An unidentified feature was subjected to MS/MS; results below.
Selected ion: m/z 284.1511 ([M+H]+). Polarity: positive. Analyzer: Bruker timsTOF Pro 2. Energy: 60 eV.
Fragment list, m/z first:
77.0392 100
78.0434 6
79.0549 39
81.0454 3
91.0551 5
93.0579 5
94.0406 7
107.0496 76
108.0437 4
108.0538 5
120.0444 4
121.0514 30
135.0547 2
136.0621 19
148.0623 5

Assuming [M+H]+, subtracting the adduct gives 284.1511 - 1.0073 = 283.1438 Da for the neutral.
Only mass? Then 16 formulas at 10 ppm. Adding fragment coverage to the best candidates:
C15H17N5O +1.8 ppm, 98%
C12H18FN5O2 -2.2 ppm, 100%
C13H22N3O2P -4.0 ppm, 100%
C14H22ClN3O -4.6 ppm, 98%
C14H21NO5 +6.5 ppm, 95%
Candidate C15H17N5O preferred (+1.8 ppm, RDBE 10); candidates such as C12H18FN5O2 achieve the same coverage only with more heteroatom kinds.
Here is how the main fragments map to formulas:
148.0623 C6H6N5+, loss of C9H12O
136.0621 C5H6N5+, loss of C10H12O
121.0514 C5H5N4+, loss of C10H13NO
107.0496 C7H7O+, loss of C8H11N5
93.0579 C6H7N+, loss of C9H11N4O
79.0549 C6H7+, loss of C9H11N5O
77.0392 C6H5+, loss of C9H13N5O; phenyl
On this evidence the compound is N-{[2-(propan-2-yloxy)phenyl]methyl}-[1,2,4]triazolo[4,3-b]pyridazin-6-amine (C15H17N5O), SMILES CC(C)Oc1ccccc1CNc1ccc2nncn2n1.
